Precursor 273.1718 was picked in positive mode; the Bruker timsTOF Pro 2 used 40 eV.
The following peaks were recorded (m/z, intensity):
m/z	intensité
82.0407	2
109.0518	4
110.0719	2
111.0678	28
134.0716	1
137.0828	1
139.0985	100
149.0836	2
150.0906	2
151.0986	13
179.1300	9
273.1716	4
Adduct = [M+H]+
Formula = C15H20N4O
Rdbe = 8
Smiles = CCn1c(C)nnc1N1CCC(Oc2ccccc2)C1
